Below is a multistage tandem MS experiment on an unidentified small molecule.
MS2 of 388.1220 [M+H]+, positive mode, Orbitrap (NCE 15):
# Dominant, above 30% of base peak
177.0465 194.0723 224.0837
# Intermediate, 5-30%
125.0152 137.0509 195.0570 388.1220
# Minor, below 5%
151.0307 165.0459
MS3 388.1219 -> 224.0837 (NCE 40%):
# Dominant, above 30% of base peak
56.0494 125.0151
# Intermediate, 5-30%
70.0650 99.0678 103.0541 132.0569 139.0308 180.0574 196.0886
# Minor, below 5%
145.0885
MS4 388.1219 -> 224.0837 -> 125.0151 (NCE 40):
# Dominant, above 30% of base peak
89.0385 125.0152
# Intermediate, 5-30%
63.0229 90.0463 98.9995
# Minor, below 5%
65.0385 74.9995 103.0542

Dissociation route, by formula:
C20H20ClFN3O2+ -(C8H5FN2O)-> C12H15ClNO+ -(C5H9NO)-> C7H6Cl+
Q: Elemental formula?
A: C20H19ClFN3O2
Q: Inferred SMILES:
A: Fc1ccc(-c2noc(CNC3(Cc4ccc(Cl)cc4)CCOC3)n2)cc1
